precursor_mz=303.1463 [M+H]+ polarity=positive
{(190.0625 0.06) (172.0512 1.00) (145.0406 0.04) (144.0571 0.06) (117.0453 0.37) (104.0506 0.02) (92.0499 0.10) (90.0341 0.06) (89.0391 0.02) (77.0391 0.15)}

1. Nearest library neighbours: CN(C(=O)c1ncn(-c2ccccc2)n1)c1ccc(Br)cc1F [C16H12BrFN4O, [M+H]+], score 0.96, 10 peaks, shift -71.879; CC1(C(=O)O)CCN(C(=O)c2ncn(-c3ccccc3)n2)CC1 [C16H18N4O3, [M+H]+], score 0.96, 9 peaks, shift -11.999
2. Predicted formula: C15H18N4O3
3. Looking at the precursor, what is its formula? C15H19N4O3+
4. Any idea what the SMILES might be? O=C(NC1(CO)CCOCC1)c1ncn(-c2ccccc2)n1
5. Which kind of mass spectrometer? Bruker timsTOF Pro 2
6. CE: 60 eV
7. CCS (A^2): 172.9
